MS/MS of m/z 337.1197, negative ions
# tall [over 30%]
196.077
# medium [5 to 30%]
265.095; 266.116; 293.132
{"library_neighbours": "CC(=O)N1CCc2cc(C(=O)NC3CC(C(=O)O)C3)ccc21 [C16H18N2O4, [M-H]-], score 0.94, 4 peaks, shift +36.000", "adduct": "[M-H]-", "formula": "C19H18N2O4", "fragments": "266.116 C17H16NO2-; 265.095 C16H13N2O2-", "smiles": "O=C(NC1CC(C(=O)O)C1)c1cncc(-c2ccc3c(c2)CCO3)c1", "instrument": "Bruker timsTOF Pro 2", "collision_energy": "40 eV", "ccs": "191.5"}
